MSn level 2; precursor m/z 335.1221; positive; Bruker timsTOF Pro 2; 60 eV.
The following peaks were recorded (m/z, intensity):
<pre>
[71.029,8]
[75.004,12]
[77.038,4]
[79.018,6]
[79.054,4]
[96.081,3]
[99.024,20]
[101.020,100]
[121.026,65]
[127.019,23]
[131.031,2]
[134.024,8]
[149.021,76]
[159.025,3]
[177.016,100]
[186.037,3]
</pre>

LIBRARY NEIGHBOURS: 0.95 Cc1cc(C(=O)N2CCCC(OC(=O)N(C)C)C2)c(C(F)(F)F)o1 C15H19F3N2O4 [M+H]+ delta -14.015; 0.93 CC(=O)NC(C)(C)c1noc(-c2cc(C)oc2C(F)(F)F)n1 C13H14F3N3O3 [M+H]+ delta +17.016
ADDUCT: [M+H]+
FORMULA: C14H17F3N2O4
FRAGMENTS: 177.016 C7H4F3O2+; 149.021 C6H4F3O+; 134.024 C7H4NO2+; 121.026 C5H4F3+; 101.020 C5H3F2+
GROUPS: amide; alcohol; piperidine; furan; trifluoromethyl
SMILES: Cc1cc(C(=O)N2CCCC(O)(CC(N)=O)C2)c(C(F)(F)F)o1
